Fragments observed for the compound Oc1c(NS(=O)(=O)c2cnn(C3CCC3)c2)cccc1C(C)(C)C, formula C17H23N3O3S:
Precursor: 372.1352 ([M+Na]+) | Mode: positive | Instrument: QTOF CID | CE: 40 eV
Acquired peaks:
97.043 = 4, 106.030 = 16, 117.074 = 14, 140.143 = 28, 186.089 = 100, 211.087 = 13
